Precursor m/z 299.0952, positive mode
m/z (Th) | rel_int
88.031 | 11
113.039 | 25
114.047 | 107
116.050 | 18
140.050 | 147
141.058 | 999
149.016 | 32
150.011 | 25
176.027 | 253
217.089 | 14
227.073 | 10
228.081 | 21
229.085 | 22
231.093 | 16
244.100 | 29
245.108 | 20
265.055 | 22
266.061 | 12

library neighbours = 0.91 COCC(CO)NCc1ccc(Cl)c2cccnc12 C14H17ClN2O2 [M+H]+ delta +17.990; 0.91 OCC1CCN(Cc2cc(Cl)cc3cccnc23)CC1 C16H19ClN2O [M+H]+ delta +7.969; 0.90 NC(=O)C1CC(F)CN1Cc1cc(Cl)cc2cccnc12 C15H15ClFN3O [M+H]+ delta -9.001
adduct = [M+H]+
candidate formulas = C17H15ClN2O (+2.1 ppm), C9H13F3N4O4 (-3.2 ppm), C7H16ClFN8S (-4.0 ppm); 47 CHNOPSFCl formulas within 10 ppm
formula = C17H15ClN2O
smiles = c12cccnc1c(CNc1cccc(CO)c1)cc(Cl)c2
name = (3-{[(6-chloroquinolin-8-yl)methyl]amino}phenyl)methanol
instrument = Bruker timsTOF Pro 2
collision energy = 60 eV
ccs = 168.6
